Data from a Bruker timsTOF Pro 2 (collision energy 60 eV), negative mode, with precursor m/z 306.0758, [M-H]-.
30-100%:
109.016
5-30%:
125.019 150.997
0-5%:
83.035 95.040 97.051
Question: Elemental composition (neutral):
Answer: C13H14ClN5O2
Question: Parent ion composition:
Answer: C13H13ClN5O2-
Question: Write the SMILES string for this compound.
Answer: C(C(=O)NC)n1cnc(NC(=O)Cc2ccc(Cl)cc2)n1
